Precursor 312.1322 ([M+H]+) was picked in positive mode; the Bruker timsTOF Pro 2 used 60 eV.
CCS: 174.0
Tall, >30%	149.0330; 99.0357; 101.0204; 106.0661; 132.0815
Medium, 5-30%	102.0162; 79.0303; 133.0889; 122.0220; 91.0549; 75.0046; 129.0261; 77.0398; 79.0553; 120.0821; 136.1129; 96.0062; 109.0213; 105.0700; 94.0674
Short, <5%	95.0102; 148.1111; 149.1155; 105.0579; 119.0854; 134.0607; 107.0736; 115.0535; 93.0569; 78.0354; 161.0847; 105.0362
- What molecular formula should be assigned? C15H16F3N3O
- What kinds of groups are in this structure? amide; benzene ring; pyrazole; trifluoromethyl
- Which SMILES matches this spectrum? CC(C)c1cccc(NC(=O)Cn2ccc(C(F)(F)F)n2)c1
- Compound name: N-[3-(propan-2-yl)phenyl]-2-[3-(trifluoromethyl)-1H-pyrazol-1-yl]acetamide
